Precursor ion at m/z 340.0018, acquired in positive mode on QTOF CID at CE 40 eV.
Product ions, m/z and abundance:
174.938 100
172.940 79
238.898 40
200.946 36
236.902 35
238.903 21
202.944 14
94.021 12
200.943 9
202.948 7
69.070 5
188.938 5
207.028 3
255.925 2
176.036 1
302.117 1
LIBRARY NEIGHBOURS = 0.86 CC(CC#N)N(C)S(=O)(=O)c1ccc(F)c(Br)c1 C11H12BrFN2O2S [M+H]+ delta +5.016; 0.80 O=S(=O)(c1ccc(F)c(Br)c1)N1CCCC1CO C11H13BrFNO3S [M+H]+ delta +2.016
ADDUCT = [M+H]+
FORMULA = C11H15BrFNO3S
FRAGMENTS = 236.902 C6H3BrFO2S+; 172.940 C6H3BrF+; 94.021 C6H3F+; 69.070 C5H9+
GROUPS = alcohol, sulfonamide, benzene ring, aryl fluoride, aryl bromide
SMILES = CC(C)C(CO)NS(=O)(=O)c1cc(Br)ccc1F
NAME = 5-bromo-2-fluoro-N-[(2S)-1-hydroxy-3-methylbutan-2-yl]benzene-1-sulfonamide
